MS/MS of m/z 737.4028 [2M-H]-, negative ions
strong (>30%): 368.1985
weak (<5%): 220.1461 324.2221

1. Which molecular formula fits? C21H27N3O3
2. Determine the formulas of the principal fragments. 368.1985 C21H26N3O3-
3. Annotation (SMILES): Cc1nn(C)c(C)c1C(=O)N1CCC(C(CC(=O)O)c2ccccc2)CC1
4. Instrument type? Bruker timsTOF Pro 2
5. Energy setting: 40 eV
6. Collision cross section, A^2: 274.2
